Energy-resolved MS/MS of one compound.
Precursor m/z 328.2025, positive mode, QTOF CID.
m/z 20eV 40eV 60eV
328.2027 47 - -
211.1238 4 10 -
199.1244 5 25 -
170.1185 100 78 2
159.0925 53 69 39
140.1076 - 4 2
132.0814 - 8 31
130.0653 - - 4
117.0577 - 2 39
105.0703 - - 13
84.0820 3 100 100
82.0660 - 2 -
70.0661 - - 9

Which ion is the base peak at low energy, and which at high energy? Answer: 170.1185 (C9H16NO2+) and 84.0820 (C5H10N+), respectively.
Q: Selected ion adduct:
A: [M+H]+
Q: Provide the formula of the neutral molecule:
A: C19H25N3O2
Q: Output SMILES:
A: Cc1[nH]c(C2CCCN2CC2(CO)COC2)nc1-c1ccccc1
Q: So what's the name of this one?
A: (3-{[2-(5-methyl-4-phenyl-1H-imidazol-2-yl)pyrrolidin-1-yl]methyl}oxetan-3-yl)methanol
